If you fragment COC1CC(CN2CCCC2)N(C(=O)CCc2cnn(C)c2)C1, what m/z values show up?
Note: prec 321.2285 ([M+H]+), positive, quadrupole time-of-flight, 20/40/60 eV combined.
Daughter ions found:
82.066	4
95.061	88
114.092	7
250.156	69
321.230	100
